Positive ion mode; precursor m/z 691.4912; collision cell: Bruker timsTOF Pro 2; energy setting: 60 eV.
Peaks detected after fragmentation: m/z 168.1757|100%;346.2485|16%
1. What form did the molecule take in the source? [2M+H]+
2. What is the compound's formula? C20H31N3O2
3. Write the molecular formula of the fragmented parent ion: C40H63N6O4+
4. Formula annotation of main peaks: 346.2485 C20H32N3O2+; 168.1757 C11H22N+
5. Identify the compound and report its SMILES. CNC(=O)c1cccc(NC(=O)C(C)N2CCCC(C(C)C)CC2)c1
6. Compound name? N-methyl-3-{2-[4-(propan-2-yl)azepan-1-yl]propanamido}benzamide
